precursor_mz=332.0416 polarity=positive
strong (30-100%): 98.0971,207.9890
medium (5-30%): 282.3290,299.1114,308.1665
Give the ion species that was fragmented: [M+H]+
Anyone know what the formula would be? C13H9ClF3N3O2
How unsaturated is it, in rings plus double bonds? 9
Candidate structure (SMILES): Cc1cc(NC(=O)c2cc(Cl)cc(C(F)(F)F)c2)nc(=O)[nH]1
MS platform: Bruker timsTOF Pro 2
Which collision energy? 40 eV
Collision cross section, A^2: 253.7
